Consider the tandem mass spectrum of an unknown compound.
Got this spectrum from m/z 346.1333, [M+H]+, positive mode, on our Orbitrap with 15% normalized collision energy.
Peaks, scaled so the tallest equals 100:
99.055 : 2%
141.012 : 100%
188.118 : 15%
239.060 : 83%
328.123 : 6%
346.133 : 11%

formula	C16H19N5O2S
smiles	CC(CC(=O)Nc1ccccc1C)=NNC(=O)Cc1csc(N)n1
name	(3E)-3-{2-[(2-amino-1,3-thiazol-4-yl)acetyl]hydrazinylidene}-N-(2-methylphenyl)butanamide
